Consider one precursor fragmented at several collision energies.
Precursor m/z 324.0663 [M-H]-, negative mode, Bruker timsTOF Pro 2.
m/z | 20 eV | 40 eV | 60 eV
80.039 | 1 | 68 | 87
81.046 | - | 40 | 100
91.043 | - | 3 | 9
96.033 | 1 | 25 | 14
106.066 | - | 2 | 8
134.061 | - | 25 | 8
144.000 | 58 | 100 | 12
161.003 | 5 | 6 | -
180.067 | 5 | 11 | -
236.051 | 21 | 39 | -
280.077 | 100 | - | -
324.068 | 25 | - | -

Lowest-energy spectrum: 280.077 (C12H14N3O3S-) on top. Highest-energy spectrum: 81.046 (C4H5N2-) on top.
Formula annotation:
C13H15N3O5S
Molecular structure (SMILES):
Cc1[nH]ncc1S(=O)(=O)N(CCO)c1ccccc1C(=O)O
